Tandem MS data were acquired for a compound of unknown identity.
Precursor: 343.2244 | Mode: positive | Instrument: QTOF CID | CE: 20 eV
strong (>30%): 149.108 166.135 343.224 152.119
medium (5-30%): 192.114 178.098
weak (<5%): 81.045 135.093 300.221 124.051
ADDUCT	[M+H]+
FORMULA	C18H26N6O
RDBE	9
GROUPS	urea, piperidine, pyrazole
SMILES	O=C(NCc1ccn(C2CCCC2)n1)N1CCCCC1c1cn[nH]c1
